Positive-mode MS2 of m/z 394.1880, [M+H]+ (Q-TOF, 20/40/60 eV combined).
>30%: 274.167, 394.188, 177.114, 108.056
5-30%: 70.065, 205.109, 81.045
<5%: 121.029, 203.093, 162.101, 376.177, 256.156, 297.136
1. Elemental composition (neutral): C21H23N5O3
2. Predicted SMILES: C1(C(=O)Nc2ccc3nnc(C(C)C)n3c2)CCCN1C(=O)c1ccccc1O
3. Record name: 1-(2-hydroxybenzoyl)-N-[3-(propan-2-yl)-[1,2,4]triazolo[4,3-a]pyridin-6-yl]pyrrolidine-2-carboxamide
